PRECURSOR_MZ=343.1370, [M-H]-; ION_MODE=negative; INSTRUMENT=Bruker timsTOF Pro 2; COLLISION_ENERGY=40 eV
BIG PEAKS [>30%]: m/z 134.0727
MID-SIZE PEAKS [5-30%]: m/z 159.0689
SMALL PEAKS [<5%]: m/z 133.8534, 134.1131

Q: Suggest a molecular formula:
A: C18H18F2N4O
Q: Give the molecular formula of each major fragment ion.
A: 134.0727 C7H8N3-
Q: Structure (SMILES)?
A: O=C(Nc1ccc(C2CC2)nn1)NC1(c2c(F)cccc2F)CCC1
